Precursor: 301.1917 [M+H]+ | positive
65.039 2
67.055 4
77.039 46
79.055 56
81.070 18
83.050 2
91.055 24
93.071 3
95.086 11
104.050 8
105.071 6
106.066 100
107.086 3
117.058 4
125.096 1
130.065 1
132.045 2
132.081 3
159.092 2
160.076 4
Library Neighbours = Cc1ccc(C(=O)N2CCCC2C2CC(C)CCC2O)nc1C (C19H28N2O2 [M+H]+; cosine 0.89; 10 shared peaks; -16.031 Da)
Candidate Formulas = C9H26FN6O2P (+1.8 ppm), C18H24N2O2 (+2.2 ppm), C12H26F2N2O4 (-5.5 ppm); 17 CHNOPSFCl formulas within 10 ppm
Formula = C18H24N2O2
Precursor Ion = C18H25N2O2+
Fragments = 106.066 C7H8N+; 105.071 C8H9+; 104.050 C7H6N+; 95.086 C7H11+; 91.055 C7H7+; 81.070 C6H9+; 79.055 C6H7+; 77.039 C6H5+
Diagnostic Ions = 77.039 = phenyl
Rdbe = 8
Smiles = O=C1C(NC2CCCC3OCCC23)CCN1c1ccccc1
Instrument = Bruker timsTOF Pro 2
Collision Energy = 60 eV
Ccs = 174.6
